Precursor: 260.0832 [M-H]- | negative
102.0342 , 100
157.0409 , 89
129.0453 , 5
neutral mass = 261.0902
formula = C16H11N3O
fragments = 157.0409 C9H5N2O-; 129.0453 C8H5N2-; 102.0342 C7H4N-
groups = amide, nitrile, benzene ring, indole
smiles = N#Cc1ccc(C(=O)Nc2ccc3[nH]ccc3c2)cc1
instrument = Bruker timsTOF Pro 2
collision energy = 40 eV
ccs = 176.3
